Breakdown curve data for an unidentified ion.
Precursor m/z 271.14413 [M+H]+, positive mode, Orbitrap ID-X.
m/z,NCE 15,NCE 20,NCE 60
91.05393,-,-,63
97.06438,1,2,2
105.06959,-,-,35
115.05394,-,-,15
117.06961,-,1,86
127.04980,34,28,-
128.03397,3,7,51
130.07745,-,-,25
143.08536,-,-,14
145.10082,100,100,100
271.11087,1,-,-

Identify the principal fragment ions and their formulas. 145.10082 C11H13+; 143.08536 C11H11+; 130.07745 C10H10+; 127.04980 C5H7N2O2+; 117.06961 C9H9+; 115.05394 C9H7+; 105.06959 C8H9+; 91.05393 C7H7+. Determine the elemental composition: C16H18N2O2. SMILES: Cc1cc(C(=O)NC2(C)CCCc3ccccc32)no1.
